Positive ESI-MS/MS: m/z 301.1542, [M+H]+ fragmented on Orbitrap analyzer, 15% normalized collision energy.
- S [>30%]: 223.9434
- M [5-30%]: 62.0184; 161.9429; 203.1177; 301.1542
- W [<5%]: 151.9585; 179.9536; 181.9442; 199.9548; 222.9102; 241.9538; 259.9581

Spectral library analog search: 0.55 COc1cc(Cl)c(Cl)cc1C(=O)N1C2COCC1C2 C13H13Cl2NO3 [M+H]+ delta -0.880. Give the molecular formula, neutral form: C17H20N2O3. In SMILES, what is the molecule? O=C(Nc1ccc2c(c1)N(C(=O)C1CCCO1)CC2)C1CC1.
